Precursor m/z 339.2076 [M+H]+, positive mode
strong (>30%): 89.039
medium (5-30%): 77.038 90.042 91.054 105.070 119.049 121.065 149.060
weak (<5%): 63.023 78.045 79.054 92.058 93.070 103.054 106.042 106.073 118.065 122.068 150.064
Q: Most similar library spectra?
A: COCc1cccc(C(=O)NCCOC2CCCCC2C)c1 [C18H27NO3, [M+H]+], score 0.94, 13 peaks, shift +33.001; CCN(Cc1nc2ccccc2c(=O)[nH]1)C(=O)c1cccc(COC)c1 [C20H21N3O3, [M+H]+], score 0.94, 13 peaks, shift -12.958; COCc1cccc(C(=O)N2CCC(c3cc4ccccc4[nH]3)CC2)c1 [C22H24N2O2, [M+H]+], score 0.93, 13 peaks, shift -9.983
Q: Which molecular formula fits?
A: C21H26N2O2
Q: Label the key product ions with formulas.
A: 149.060 C9H9O2+; 121.065 C8H9O+; 89.039 C7H5+
Q: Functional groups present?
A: amide, methoxy, tertiary amine, benzene ring, pyrrolidine
Q: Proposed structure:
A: N(Cc1ccccc1CN1CCCC1)C(=O)c1cccc(COC)c1
Q: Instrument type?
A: Bruker timsTOF Pro 2
Q: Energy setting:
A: 60 eV
Q: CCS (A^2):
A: 185.9
